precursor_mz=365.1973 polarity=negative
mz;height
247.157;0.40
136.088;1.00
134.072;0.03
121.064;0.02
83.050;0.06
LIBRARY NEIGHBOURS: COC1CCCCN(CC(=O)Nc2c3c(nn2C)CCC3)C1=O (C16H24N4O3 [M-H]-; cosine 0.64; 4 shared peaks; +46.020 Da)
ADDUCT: [M-H]-
FORMULA: C21H26N4O2
FRAGMENTS: 247.157 C13H19N4O-, 136.088 C7H10N3-, 83.050 C5H7O-
SMILES: Cn1nc2c(c1NC(=O)C1CCCN(C(=O)Cc3ccccc3)C1)CCC2
INSTRUMENT: Orbitrap ID-X
COLLISION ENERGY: NCE 60%
